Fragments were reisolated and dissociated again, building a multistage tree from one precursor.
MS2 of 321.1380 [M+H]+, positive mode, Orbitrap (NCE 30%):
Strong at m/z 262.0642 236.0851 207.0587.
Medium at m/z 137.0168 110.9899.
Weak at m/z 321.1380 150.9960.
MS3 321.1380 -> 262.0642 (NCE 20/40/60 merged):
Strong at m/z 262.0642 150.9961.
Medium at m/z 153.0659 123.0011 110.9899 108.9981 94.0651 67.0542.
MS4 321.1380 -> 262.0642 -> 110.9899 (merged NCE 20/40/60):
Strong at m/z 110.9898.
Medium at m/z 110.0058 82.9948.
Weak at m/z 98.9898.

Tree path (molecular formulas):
C15H21N4O2S+ -(C3H9N)-> C12H12N3O2S+
{"formula": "C15H20N4O2S", "smiles": "C1CC(c2nnc(-c3cccs3)o2)CN(C(=O)NC(C)C)C1"}
